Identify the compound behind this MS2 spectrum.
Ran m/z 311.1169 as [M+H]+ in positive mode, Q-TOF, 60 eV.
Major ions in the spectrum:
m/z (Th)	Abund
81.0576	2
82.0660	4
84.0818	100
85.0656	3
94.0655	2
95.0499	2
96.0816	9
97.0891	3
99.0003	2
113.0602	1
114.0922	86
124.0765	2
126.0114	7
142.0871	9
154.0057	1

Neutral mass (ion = [M+H]+): 311.1169 - 1.0073 = 310.1096 Da.
Note: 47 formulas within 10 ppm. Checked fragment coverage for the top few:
C13H18N4O3S -1.1 ppm, 100%
C10H16F2N4O5 +2.4 ppm, 100%
C15H19ClN2O3 +3.9 ppm, 100%
C14H19N2O4P +4.4 ppm, 100%
C8H13F3N8O2 -5.6 ppm, 100%
The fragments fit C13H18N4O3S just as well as C15H19ClN2O3, but the true formula is C15H19ClN2O3 (+3.9 ppm, RDBE 7).
The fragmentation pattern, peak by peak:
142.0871 C7H12NO2+, loss of C8H8ClNO
126.0114 C6H5ClN+, loss of C9H15NO3
114.0922 C6H12NO+, loss of C9H8ClNO2
96.0816 C6H10N+, loss of C9H10ClNO3
85.0656 C5H9O+, loss of C10H11ClN2O2
84.0818 C5H10N+, loss of C10H10ClNO3
82.0660 C5H8N+, loss of C10H12ClNO3
Fragment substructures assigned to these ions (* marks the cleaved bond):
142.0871 *CN1CCCC1(C)C(=O)O
126.0114 *Nc1ccc(Cl)cc1
114.0922 *C(=O)C1(C)CCCN1*
96.0816 *CN1CCCC1(*)C
The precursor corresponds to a C15H19ClN2O3 species with structure CC1(C(=O)O)CCCN1CCC(=O)Nc1ccc(Cl)cc1.
Stereo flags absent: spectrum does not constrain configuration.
